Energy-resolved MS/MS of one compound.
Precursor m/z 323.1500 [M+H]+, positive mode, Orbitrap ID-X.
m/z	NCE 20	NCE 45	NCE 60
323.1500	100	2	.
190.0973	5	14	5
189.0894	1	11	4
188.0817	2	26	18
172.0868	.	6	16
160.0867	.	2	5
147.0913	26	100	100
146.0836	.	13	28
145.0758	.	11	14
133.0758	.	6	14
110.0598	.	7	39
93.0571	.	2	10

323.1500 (C18H19N4O2+) dominates at low energy and 147.0913 (C9H11N2+) at high energy.
1. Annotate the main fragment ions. 190.0973 C10H12N3O+, 189.0894 C10H11N3O+, 188.0817 C10H10N3O+, 172.0868 C10H10N3+, 147.0913 C9H11N2+, 146.0836 C9H10N2+, 145.0758 C9H9N2+, 133.0758 C8H9N2+
2. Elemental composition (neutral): C18H18N4O2
3. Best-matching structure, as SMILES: COc1ccccc1C=NNC(=O)c1c(C)nc2ccc(C)cn12
